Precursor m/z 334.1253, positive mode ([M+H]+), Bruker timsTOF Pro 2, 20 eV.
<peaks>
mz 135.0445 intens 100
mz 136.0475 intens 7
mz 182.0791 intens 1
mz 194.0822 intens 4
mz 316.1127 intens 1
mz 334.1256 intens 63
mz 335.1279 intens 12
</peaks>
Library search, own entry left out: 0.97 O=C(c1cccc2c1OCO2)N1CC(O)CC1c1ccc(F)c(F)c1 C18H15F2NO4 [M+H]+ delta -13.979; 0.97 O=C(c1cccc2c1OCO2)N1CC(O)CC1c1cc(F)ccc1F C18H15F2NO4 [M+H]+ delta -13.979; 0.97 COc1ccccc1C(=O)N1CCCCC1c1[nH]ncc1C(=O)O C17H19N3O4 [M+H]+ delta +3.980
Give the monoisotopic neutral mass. 333.1176
Elemental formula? C18H17F2NO3
MS2 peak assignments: 194.0822 C10H12NO3+; 135.0445 C8H7O2+
Do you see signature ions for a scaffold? 135.0445 = methylenedioxybenzyl or methoxybenzoyl
Any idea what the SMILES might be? O(C)c1ccccc1C(=O)N1CC(O)CC1c1cc(F)ccc1F
Name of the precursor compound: 5-(2,5-difluorophenyl)-1-(2-methoxybenzoyl)pyrrolidin-3-ol
